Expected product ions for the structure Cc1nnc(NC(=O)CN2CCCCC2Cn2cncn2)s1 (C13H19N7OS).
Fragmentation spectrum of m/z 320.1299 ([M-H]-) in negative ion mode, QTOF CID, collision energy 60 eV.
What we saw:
	68.025(88) "C2H2N3-"
	82.017(10)
	110.036(5)
	114.013(8) "C3H4N3S-"
	136.051(24) "C6H6N3O-"
	164.082(100) "C8H10N3O-"
	178.097(18)
	247.131(9)
Ion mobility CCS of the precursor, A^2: 175.4
